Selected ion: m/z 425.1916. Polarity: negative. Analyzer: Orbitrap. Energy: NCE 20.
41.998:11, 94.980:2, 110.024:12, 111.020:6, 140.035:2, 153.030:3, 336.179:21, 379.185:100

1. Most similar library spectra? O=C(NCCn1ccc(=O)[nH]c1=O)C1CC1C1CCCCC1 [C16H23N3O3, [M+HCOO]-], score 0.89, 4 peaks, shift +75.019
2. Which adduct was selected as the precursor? [M+HCOO]-
3. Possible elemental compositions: C14H29ClN6O4 (-1.3 ppm), C19H28N2O6 (-3.5 ppm), C21H30FO3P (+4.6 ppm); 30 CHNOPSFCl formulas within 5 ppm
4. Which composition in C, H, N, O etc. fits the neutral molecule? C19H28N2O6
5. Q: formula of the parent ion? C20H29N2O8-
6. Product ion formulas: 379.185 C19H27N2O6-; 111.020 C4H3N2O2-; 110.024 C5H4NO2-; 41.998 CNO-
7. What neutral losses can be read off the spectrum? CH2O2 (formic acid from the adduct) to 379.185
8. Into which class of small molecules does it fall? Nucleosides, nucleotides, and analogues > Pyrimidine nucleosides
9. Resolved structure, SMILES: CC(C)=CCCC(C)=CCOCC1OC(n2ccc(=O)[nH]c2=O)C(O)C1O
10. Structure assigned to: Simamycin
